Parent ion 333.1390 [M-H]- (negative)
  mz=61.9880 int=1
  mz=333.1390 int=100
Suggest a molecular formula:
C16H22N4O2S
MS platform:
Orbitrap ID-X
CE:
20% (normalized)
